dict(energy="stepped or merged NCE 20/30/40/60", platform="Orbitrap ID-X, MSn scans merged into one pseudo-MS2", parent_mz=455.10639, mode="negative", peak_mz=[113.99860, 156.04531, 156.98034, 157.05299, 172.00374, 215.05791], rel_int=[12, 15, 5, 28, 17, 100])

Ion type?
[M-H]-
Deduce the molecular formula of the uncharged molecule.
C21H21ClN6O2S
Which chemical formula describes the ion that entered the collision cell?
C21H20ClN6O2S-
Which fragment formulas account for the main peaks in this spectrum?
156.98034 C5H2ClN2O2-, 113.99860 C4H3ClN2-
Proposed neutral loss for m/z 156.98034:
C16H18N4S
Anyone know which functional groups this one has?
ester, methoxy, benzene ring, thiophene, imidazole, aryl chloride
Which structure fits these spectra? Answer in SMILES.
c1ccc(-c2nn[nH]n2)c(-c2ccc(Cn3c(CCCC)nc(Cl)c3C(=O)OC)s2)c1
